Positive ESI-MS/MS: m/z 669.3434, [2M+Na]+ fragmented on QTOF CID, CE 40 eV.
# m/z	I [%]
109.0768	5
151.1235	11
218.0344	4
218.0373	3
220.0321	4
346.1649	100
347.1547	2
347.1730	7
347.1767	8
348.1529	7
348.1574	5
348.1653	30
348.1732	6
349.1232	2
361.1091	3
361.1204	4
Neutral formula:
C17H26ClN3O
Key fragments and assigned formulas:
346.1649 C17H26ClN3NaO+, 151.1235 C9H15N2+, 109.0768 C6H9N2+
Annotated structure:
CN(C)CC1CCN(C(=O)NCCCc2ccccc2Cl)C1
